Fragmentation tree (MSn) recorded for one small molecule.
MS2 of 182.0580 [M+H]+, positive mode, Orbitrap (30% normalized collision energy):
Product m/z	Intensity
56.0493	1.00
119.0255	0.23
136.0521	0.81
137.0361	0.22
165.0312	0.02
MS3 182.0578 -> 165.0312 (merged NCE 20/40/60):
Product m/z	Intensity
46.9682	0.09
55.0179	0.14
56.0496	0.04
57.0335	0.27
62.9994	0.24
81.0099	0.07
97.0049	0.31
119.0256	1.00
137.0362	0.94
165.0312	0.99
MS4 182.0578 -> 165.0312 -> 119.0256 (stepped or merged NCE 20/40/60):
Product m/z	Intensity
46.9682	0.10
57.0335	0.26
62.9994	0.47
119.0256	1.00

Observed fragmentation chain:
C5H13NO4P+ -(H3N)-> C5H10O4P+ -(CH2O2)-> C4H8O2P+
Formula: C5H12NO4P
Name: Phosphinothricin
Smiles: CP(=O)(O)CCC(N)C(=O)O
Main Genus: Streptomyces
